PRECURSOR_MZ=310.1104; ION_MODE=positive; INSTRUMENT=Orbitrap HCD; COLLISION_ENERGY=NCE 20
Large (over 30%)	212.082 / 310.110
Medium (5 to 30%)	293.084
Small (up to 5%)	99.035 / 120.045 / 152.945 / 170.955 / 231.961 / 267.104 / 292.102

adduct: [M+H]+
formula: C16H12FN5O
smiles: CC1(c2ncncc2F)NC(=O)c2cc(-c3cn[nH]c3)ccc21
